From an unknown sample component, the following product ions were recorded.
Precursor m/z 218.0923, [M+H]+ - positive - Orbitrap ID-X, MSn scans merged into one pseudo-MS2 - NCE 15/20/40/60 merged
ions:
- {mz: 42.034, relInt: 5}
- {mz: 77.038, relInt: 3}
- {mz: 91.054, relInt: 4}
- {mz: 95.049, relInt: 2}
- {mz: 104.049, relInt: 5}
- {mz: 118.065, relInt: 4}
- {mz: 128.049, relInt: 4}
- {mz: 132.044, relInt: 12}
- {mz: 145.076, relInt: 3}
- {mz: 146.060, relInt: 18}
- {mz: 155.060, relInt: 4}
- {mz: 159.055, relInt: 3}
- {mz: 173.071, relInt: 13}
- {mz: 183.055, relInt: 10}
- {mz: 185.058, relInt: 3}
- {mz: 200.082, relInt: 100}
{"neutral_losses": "H2O (water) to 200.082", "formula": "C11H11N3O2", "smiles": "Cn1cc(Nc2ccccc2)c(C(=O)O)n1", "name": "1-methyl-4-(phenylamino)-1H-pyrazole-3-carboxylic acid"}
